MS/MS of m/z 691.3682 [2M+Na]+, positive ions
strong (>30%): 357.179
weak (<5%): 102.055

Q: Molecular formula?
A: C18H26N2O4
Q: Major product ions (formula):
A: 357.179 C18H26N2NaO4+
Q: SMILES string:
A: O(C)c1ccc(C2CCCCCN2C(=O)CN(C)C(=O)OC)cc1
Q: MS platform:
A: Bruker timsTOF Pro 2
Q: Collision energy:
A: 60 eV
Q: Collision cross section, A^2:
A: 256.7
